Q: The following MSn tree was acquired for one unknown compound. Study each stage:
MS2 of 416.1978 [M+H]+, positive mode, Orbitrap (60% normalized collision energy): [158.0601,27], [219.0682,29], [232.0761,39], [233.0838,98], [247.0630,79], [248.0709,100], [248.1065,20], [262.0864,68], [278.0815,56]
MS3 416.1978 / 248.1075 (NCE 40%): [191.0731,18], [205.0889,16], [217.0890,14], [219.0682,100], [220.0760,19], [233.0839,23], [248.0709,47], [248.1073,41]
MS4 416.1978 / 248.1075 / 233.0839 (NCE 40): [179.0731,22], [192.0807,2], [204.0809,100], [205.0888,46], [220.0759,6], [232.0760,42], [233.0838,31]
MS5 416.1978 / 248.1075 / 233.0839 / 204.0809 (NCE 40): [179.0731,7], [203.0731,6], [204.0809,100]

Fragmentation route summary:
C25H26N3O3+, minus C8H12N2O2 gives C17H14NO+, minus CH3 gives C16H11NO+, minus CHO gives C15H10N+
Formula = C25H25N3O3
Smiles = CCOc1cc(C(Nc2cc(C)ccn2)c2ccc3cccnc3c2O)ccc1OC
